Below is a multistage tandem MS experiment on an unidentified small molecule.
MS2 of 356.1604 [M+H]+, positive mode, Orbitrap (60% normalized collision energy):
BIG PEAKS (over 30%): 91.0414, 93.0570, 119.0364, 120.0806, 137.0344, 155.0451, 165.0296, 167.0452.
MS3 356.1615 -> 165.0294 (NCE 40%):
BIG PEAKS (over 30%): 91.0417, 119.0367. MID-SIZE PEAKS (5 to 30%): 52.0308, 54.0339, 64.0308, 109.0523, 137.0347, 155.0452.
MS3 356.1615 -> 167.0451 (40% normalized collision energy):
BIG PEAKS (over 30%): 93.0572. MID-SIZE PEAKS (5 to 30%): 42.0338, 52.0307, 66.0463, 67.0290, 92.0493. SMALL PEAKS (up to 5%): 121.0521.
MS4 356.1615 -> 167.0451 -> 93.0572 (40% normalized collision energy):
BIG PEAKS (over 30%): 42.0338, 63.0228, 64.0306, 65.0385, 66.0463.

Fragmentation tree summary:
C19H22N3O4+ -(C12H17NO)-> C7H5N2O3+
C19H22N3O4+ -(C12H15NO)-> C7H7N2O3+ -(CNO3)-> C6H7N+
Neutral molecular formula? C19H21N3O4
Write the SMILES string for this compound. Cc1ncc([N+](=O)[O-])cc1C(=O)N1CC(c2ccccc2)OCC1(C)C
